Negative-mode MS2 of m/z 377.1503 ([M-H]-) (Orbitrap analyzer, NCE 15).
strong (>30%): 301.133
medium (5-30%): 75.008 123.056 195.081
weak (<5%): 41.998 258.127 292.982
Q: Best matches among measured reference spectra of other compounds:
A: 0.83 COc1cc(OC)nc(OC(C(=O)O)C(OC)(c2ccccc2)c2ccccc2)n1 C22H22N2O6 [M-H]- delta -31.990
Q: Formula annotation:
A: C22H22N2O4
Q: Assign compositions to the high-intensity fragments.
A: 301.133 C20H17N2O-, 195.081 C14H11O-, 123.056 C6H7N2O-, 75.008 C2H3O3-
Q: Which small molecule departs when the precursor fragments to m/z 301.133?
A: C2H4O3
Q: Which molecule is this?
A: Ambrisentan
Q: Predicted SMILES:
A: COC(c1ccccc1)(c1ccccc1)C(Oc1nc(C)cc(C)n1)C(=O)O
